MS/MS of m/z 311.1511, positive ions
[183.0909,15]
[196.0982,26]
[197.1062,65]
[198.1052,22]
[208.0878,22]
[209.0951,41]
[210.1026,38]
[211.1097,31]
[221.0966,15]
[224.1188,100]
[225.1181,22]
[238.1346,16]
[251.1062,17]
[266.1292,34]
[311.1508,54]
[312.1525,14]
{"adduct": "[M+H]+", "neutral_mass": "310.1430", "formula": "C17H18N4O2", "fragments": "224.1188 C14H14N3+, 210.1026 C13H12N3+, 197.1062 C13H13N2+", "smiles": "C1COC(C(N)=O)CN1c1c(C#N)cnc2c(C)cc(C)cc12", "instrument": "Bruker timsTOF Pro 2", "collision_energy": "40 eV", "ccs": "171.1"}
